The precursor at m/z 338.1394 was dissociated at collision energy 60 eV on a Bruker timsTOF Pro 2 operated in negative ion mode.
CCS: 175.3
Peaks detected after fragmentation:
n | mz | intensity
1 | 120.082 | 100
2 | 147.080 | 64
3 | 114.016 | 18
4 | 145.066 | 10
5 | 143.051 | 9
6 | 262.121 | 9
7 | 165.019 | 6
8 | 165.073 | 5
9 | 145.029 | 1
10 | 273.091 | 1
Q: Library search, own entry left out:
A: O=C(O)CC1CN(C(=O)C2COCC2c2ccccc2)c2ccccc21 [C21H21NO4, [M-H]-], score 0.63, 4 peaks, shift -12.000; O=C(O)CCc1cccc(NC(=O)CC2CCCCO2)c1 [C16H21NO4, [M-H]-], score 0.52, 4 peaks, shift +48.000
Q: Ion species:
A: [M-H]-
Q: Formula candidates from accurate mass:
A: C12H22F5NO4 (-0.7 ppm), C20H21NO4 (-1.1 ppm), C15H21F4NO3 (+2.7 ppm), C14H30NO2PS2 (+3.3 ppm), C13H27ClN3O3P (-3.5 ppm); 48 CHNOPSFCl formulas within 10 ppm
Q: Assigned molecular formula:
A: C20H21NO4
Q: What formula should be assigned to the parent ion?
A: C20H20NO4-
Q: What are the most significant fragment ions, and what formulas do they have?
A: 147.080 C10H11O-, 145.066 C10H9O-, 143.051 C10H7O-, 120.082 C8H10N-
Q: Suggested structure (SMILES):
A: Cc1cc2c(cc1C)C(C(=O)Nc1cc(C(=O)O)c(C)cc1C)CO2
